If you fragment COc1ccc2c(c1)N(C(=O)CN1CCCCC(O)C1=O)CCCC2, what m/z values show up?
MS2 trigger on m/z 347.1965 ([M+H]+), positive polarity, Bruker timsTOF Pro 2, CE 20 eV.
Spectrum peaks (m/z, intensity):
114.0918 5 C6H12NO+
142.0865 23 C7H12NO2+
170.0817 100 C8H12NO3+
178.1229 17 C11H16NO+
